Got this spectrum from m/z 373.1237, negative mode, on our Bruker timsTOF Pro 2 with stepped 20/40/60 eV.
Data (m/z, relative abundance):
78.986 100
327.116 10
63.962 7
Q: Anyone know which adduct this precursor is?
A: [M+HCOO]-
Q: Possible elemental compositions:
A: C13H23F3N2S2 (+0.1 ppm), C15H21FN2O3S (-0.6 ppm), C11H17FN8OS (+7.6 ppm); 59 CHNOPSFCl formulas within 10 ppm
Q: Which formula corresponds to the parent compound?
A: C15H21FN2O3S
Q: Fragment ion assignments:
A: 327.116 C15H20FN2O3S-, 78.986 CH3O2S-, 63.962 O2S-
Q: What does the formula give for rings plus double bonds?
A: 6
Q: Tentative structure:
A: CS(=O)(=O)Cc1ccc(NCC(=O)N2CCCCC2)cc1F
Q: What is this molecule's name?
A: 2-{[3-fluoro-4-(methanesulfonylmethyl)phenyl]amino}-1-(piperidin-1-yl)ethan-1-one
